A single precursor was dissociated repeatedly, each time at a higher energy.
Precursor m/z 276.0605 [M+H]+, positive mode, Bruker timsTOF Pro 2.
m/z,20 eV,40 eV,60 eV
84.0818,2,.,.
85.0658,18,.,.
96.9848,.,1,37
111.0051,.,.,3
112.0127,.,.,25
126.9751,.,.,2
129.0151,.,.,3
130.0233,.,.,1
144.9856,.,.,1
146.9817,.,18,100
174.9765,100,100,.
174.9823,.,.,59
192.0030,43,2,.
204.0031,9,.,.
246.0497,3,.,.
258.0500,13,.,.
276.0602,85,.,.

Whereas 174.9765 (C7H2ClF2O+) is the most intense fragment under gentle conditions, 146.9817 (C6H2ClF2+) prevails under harsh ones.
1. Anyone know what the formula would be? C12H12ClF2NO2
2. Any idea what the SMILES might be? O=C(NCC1CCCO1)c1cc(F)c(F)cc1Cl
